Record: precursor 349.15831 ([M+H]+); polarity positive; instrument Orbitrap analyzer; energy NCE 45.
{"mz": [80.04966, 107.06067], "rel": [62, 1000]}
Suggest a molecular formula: C18H24N2O3S
Going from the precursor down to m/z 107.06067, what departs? C12H18O3S
Compute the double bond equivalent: 8
What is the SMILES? CCOc1cc(C)c(S(=O)(=O)NCc2ccncc2)cc1C(C)C
